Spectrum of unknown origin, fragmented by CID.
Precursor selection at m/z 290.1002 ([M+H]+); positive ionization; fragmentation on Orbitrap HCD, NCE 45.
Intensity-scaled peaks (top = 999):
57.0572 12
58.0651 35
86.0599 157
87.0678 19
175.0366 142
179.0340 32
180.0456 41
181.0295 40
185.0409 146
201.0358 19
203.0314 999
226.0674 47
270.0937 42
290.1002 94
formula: C13H14F3NO3
smiles: O=C(O)c1ccc(CN2CCOCC2)c(C(F)(F)F)c1
